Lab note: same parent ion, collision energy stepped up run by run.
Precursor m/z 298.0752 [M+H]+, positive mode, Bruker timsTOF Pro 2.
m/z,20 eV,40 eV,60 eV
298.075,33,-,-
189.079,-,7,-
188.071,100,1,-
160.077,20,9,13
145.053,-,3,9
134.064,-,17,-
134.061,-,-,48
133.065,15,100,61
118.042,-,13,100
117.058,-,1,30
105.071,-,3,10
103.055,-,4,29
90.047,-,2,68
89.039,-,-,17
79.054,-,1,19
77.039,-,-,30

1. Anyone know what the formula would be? C13H15NO5S
2. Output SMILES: COc1ccc(-c2nc(CS(=O)(=O)CCO)co2)cc1
